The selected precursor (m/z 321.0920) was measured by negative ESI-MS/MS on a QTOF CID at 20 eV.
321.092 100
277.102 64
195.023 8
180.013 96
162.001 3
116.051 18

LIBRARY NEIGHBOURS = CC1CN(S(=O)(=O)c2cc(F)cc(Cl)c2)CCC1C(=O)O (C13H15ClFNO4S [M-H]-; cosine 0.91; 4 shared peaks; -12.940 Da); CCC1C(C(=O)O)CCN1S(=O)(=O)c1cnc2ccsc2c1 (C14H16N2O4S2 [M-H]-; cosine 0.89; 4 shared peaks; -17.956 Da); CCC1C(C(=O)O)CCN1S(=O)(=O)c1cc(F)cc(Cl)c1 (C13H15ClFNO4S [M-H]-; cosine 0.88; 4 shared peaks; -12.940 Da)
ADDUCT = [M-H]-
FORMULA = C15H18N2O4S
PRECURSOR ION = C15H17N2O4S-
GROUPS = carboxylic acid; nitrile; sulfonamide; benzene ring; piperidine
SMILES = Cc1ccc(C#N)cc1S(=O)(=O)N1CCC(C(=O)O)C(C)C1
